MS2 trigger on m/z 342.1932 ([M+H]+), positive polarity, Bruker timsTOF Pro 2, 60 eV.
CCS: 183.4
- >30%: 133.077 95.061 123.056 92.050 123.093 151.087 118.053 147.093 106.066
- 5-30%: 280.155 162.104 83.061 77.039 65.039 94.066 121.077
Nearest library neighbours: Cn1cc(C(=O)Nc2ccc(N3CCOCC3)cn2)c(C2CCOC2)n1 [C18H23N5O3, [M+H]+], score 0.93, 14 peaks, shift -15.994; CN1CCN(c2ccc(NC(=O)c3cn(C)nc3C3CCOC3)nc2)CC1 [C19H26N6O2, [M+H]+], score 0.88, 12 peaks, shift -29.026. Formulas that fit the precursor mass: C18H23N5O2 (+2.2 ppm), C14H31NO6S (-3.8 ppm), C15H27ClF3N3 (+4.0 ppm), C11H28FN7S2 (+8.1 ppm), C23H23N3 (-9.6 ppm); 32 CHNOPSFCl formulas within 10 ppm. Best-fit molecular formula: C18H23N5O2. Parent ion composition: C18H24N5O2+. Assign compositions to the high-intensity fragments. 133.077 C8H9N2+, 123.056 C6H7N2O+, 95.061 C5H7N2+. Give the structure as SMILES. Cn1cc(C(=O)Nc2ccc(N3CCCC3)cn2)c(C2CCOC2)n1.
